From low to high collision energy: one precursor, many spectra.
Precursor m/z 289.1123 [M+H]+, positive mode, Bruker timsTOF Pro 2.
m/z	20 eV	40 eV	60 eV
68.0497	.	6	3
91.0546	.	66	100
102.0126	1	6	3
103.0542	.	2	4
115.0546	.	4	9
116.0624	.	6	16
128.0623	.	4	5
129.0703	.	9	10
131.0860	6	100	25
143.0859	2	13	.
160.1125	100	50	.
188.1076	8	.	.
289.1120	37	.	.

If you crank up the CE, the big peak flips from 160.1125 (C11H14N+) to 91.0546 (C7H7+).
- Formula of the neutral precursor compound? C14H16N4OS
- Candidate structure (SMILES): O=C(CN1CCCC1c1ccccc1)Nc1nncs1
